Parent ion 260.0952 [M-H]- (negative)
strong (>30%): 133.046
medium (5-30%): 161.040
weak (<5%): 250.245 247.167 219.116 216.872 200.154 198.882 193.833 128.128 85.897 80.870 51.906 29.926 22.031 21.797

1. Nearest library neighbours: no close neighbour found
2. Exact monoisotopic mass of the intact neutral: 261.1026
3. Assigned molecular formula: C12H12FN5O
4. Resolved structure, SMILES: O=C(NCc1nnn[nH]1)C1CC1c1ccc(F)cc1
5. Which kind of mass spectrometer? Bruker timsTOF Pro 2
6. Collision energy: 60 eV
7. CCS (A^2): 168.6
